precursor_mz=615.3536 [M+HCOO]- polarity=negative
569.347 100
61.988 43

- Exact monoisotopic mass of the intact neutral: 570.3557
- Formulas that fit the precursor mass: C34H50O7 (-0.5 ppm), C28H57ClFN2O2PS (+0.5 ppm), C27H47F5N4O3 (-2.5 ppm), C24H52Cl2N8O3 (+2.5 ppm), C31H55Cl2F3O (-4.9 ppm); 97 CHNOPSFCl formulas within 5 ppm
- Neutral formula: C34H50O7
- Fragment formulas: 569.347 C34H49O7-
- So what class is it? Lipids and lipid-like molecules > Prenol lipids > Triterpenoids
- Chemical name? carbenoxolone
- Putative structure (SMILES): CC1(C(=O)O)CCC2(C)CCC3(C)C(=CC(=O)C4C5(C)CCC(OC(=O)CCC(=O)O)C(C)(C)C5CCC43C)C2C1
- Instrument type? Orbitrap ID-X
- CE: 20% (normalized)
